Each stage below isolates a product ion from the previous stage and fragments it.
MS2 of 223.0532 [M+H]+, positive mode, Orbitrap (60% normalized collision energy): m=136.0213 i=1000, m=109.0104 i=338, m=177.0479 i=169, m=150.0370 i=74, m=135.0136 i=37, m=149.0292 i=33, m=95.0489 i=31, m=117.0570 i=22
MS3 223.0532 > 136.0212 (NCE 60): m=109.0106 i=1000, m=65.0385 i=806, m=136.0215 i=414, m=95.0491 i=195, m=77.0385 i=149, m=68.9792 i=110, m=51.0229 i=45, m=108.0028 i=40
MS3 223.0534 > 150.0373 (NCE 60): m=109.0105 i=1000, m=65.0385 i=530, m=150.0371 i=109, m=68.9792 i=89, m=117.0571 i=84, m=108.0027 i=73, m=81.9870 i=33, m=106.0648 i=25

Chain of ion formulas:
C10H11N2O2S+ -(C3H5NO2)-> C7H6NS+
Neutral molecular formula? C10H10N2O2S
Top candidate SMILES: n1c(N(C)CC(=O)O)sc2ccccc12
